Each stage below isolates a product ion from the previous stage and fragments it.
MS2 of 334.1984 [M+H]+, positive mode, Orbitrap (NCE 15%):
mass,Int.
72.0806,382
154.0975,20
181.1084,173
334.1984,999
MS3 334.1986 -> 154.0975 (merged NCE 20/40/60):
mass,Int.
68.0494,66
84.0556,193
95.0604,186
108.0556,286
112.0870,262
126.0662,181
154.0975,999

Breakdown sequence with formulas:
C15H24N7O2+ -(C8H12N4O)-> C7H12N3O+
Which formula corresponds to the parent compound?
C15H23N7O2
Compound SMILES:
o1nc(C2CCN(C(=O)Nc3cnn(CCN(C)C)c3)C2)nc1C
